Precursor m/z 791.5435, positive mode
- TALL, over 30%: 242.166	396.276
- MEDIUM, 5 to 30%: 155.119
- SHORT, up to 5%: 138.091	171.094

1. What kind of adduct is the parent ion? [2M+H]+
2. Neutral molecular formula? C23H33N5O
3. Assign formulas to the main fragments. 396.276 C23H34N5O+; 242.166 C15H20N3+; 155.119 C8H15N2O+
4. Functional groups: primary amine, urea, benzene ring, pyrazole
5. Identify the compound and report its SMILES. CC1(C)Cc2c(cnn2-c2ccccc2)CN(C(=O)NCCC2CCC(N)C2)C1
6. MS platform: Bruker timsTOF Pro 2
7. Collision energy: stepped 20/40/60 eV
8. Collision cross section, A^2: 283.8
